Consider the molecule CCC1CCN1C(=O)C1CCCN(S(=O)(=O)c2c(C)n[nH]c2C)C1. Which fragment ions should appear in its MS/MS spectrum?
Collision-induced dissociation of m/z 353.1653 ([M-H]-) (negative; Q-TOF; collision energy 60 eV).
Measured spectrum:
# strong [> 30 %]
94.053
# medium [5–30 %]
110.047 158.014 [C5H6N2O2S-]
CCS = 200.7
